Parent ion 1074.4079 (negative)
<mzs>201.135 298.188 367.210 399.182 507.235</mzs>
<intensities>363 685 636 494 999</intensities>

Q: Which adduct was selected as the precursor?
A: [M+Cl]-
Q: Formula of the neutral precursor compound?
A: C46H65N13O11S2
Q: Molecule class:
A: Organic acids and derivatives > Carboxylic acids and derivatives > Amino acids, peptides, and analogues
Q: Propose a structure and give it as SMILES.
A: NCCCCC(NC(=O)C1CCCN1C(=O)C1CSSCC(N)C(=O)NC(Cc2ccccc2)C(=O)NC(Cc2ccccc2)C(=O)NC(CCC(N)=O)C(=O)NC(CC(N)=O)C(=O)N1)C(=O)NCC(N)=O
Q: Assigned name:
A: Felypressin
Q: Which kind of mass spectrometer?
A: Orbitrap ID-X
Q: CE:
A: NCE 30%
